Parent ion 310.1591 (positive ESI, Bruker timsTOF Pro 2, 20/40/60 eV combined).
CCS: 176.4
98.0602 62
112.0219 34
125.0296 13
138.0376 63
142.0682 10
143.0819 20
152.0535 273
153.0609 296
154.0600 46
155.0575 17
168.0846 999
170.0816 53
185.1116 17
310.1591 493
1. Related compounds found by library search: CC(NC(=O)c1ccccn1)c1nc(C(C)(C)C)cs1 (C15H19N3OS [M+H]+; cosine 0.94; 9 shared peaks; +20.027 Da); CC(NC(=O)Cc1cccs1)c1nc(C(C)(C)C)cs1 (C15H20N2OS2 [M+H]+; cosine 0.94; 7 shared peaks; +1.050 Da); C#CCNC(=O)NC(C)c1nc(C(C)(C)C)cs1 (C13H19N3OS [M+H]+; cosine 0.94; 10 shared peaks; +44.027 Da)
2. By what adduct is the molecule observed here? [M+H]+
3. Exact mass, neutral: 309.1511
4. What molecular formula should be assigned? C15H23N3O2S
5. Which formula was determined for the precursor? C15H24N3O2S+
6. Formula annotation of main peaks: 168.0846 C9H14NS+, 153.0609 C8H11NS+, 152.0535 C8H10NS+
7. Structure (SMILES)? N1C(=O)CCCC1C(=O)NC(C)c1nc(C(C)(C)C)cs1
